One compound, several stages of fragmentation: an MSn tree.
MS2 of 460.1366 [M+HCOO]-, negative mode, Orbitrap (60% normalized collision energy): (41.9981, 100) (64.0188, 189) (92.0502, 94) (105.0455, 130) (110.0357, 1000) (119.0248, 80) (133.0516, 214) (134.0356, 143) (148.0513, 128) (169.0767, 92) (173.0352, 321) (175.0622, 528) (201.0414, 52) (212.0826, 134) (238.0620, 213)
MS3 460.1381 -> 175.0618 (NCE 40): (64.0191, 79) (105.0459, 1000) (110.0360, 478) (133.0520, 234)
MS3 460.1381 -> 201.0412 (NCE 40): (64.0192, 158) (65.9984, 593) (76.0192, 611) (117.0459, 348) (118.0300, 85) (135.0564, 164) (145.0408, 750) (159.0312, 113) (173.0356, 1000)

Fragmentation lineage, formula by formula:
C22H18N7O5- -(C13H13N3O3)-> C9H5N4O2-
- Best-fit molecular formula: C21H17N7O3
- Best-matching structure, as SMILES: Cc1c(C(=O)Nc2cccc(C(=O)Nc3ccncc3)c2)cnn1-c1ccc(=O)[nH]n1
